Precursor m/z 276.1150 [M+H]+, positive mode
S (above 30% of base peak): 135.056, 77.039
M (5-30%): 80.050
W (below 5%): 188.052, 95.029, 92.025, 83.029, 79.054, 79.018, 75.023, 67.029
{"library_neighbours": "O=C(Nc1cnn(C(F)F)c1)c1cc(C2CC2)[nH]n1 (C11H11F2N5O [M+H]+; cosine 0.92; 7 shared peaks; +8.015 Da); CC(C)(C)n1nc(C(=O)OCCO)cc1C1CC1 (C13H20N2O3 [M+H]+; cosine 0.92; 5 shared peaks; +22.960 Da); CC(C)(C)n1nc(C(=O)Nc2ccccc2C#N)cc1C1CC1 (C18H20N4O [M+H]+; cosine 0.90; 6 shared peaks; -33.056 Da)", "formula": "C14H14FN3O2", "fragments": "135.056 C7H7N2O+; 77.039 C6H5+; 67.029 C3H3N2+", "diagnostic_ions": "77.039 = phenyl", "groups": "amide; methoxy; benzene ring; pyrazole; aryl fluoride", "smiles": "C1CC1c1cc(C(=O)Nc2ccc(F)cc2OC)n[nH]1", "instrument": "Bruker timsTOF Pro 2", "collision_energy": "60 eV", "ccs": "161.8"}
